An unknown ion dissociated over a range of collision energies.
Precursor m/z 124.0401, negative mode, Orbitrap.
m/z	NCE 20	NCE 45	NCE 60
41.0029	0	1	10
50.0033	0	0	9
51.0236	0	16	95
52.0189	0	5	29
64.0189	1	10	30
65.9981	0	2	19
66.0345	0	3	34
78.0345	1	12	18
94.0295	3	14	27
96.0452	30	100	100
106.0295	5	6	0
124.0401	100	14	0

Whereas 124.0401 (C6H6NO2-) is the most intense fragment under gentle conditions, 96.0452 (C5H6NO-) prevails under harsh ones.
adduct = [M-H]-
fragments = 96.0452 C5H6NO-, 94.0295 C5H4NO-, 78.0345 C5H4N-, 66.0345 C4H4N-, 64.0189 C4H2N-
formula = C6H7NO2
class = Pyridines and derivatives / Hydroxypyridines
np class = Alkaloids > Nicotinic acid alkaloids
smiles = OCc1ccc(O)cn1
name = 6-(hydroxymethyl)pyridin-3-ol
reported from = Codonopsis pilosula
